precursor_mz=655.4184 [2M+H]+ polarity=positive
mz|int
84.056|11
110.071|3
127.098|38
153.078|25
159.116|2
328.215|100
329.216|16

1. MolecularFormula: C18H25N5O
2. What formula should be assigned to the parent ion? C36H51N10O2+
3. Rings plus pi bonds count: 9
4. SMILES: c1cccc(C2CCC(NC(=O)NC(C)c3nncn3C)CC2)c1
5. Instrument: Bruker timsTOF Pro 2
6. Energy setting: stepped 20/40/60 eV
7. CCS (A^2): 267.4
